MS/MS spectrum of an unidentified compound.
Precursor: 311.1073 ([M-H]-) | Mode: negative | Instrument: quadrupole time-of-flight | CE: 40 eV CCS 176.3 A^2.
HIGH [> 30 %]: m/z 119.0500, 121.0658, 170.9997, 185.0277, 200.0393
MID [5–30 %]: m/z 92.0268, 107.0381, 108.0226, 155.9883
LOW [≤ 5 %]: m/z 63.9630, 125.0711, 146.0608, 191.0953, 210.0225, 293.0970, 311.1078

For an [M-H]- ion, the uncharged species has mass 311.1073 + 1.0073 = 312.1146 Da.
Mass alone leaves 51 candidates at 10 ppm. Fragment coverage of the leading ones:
C14H20N2O4S +0.6 ppm, 100%
C13H18FN4O2P -1.8 ppm, 99%
C8H21N6O3PS +3.9 ppm, 100%
Tied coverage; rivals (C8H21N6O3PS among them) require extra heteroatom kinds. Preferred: C14H20N2O4S, +0.6 ppm, RDBE 6.
Assign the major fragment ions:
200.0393 C8H10NO3S-, loss of C6H9NO
185.0277 C8H9O3S-, loss of C6H10N2O
170.9997 C6H5NO3S-, loss of C8H14NO
155.9883 C6H4O3S-, loss of C8H15N2O
121.0658 C8H9O-, loss of C6H10N2O3S
119.0500 C8H7O-, loss of C6H12N2O3S
92.0268 C6H4O-, loss of C8H15N2O3S
Substructures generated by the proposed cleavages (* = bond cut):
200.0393 *NS(=O)(=O)c1ccc(OCC)cc1
185.0277 *S(=O)(=O)c1ccc(OCC)cc1
170.9997 *NS(=O)(=O)c1ccc(O*)cc1
155.9883 *Oc1ccc(S(*)(=O)=O)cc1
Result: 2-(4-ethoxybenzenesulfonamido)cyclopentane-1-carboxamide | C14H20N2O4S | C1CCC(NS(=O)(=O)c2ccc(OCC)cc2)C1C(N)=O
